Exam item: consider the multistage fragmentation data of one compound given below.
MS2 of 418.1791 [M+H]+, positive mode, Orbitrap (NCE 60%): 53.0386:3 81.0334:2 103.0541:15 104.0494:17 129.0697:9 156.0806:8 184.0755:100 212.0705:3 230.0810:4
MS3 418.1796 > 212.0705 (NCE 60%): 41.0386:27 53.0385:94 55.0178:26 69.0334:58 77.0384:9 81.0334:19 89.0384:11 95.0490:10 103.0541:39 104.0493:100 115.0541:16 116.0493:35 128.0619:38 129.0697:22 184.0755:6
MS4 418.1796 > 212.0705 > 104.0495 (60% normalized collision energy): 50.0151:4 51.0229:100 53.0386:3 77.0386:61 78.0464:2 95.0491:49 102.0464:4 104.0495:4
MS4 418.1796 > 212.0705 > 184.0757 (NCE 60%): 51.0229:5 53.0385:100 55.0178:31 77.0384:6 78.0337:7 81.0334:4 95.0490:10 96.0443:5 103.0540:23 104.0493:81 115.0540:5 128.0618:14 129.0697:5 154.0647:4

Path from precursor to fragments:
C21H28N3O4S+ -(C8H18N2O2S)-> C13H10NO2+ -(CO)-> C12H10NO+
FORMULA: C21H27N3O4S
SMILES: CCS(=O)(=O)N(C)C1CCN(C(=O)c2nc(-c3ccccc3)oc2C2CC2)CC1
